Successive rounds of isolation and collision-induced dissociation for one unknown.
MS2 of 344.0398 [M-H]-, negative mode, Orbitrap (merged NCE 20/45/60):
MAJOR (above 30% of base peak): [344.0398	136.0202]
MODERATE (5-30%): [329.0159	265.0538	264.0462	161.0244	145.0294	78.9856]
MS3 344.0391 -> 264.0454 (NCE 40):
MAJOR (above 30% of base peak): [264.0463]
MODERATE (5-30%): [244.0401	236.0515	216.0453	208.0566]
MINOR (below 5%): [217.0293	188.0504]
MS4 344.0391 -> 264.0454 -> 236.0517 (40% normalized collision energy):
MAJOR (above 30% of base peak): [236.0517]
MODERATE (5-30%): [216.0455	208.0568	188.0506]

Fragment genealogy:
C17H11FNO4S- -(CH4O2S)-> C16H7FNO2- -(CO)-> C15H7FNO-
Which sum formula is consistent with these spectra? C17H12FNO4S
In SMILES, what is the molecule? C1CC(=O)c2c(S(C)(=O)=O)ccc(Oc3cc(F)cc(C#N)c3)c21
